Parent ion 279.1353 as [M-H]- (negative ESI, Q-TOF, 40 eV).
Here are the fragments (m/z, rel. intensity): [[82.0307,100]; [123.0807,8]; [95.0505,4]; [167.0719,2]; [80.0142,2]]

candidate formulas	C14H20N2O4 (+1.0 ppm), C11H21FN2O5 (-3.1 ppm), C8H21N6O3P (+4.6 ppm), C13H23F2O2P (+7.9 ppm), C12H17FN6O (-7.9 ppm); 18 CHNOPSFCl formulas within 10 ppm
formula	C14H20N2O4
groups	carboxylic acid; amide
smiles	Cc1conc1CNC(=O)CC1CCC(C(=O)O)CC1
